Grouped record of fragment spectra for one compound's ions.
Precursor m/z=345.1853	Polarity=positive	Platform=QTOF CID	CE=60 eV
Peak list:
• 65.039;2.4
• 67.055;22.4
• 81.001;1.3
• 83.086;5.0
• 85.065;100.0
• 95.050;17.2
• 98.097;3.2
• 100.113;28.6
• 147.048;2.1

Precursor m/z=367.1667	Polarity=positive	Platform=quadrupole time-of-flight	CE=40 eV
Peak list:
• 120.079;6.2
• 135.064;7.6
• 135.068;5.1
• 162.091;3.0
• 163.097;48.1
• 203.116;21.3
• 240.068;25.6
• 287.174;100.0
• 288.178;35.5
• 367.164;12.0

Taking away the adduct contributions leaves 344.1780 from 345.1853 as [M+H]+, 344.1775 from 367.1667 as [M+Na]+.
Formula	C16H28N2O4S
Fragments	from the [M+H]+ precursor, 100.113 C6H14N+, 98.097 C6H12N+, 95.050 C6H7O+, 83.086 C6H11+, 67.055 C5H7+
Smiles	CC(NC(=O)C1(S(C)(=O)=O)CCCC1)C(=O)N1CCCCC1C
